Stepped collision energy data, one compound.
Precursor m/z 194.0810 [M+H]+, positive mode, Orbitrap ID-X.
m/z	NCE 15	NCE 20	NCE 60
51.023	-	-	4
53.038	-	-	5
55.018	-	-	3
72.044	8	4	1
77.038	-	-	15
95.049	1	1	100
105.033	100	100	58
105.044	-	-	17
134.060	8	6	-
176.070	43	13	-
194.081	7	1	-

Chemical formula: C10H11NO3
Any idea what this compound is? Betamipron
Best-matching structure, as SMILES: O=C(O)CCNC(=O)c1ccccc1
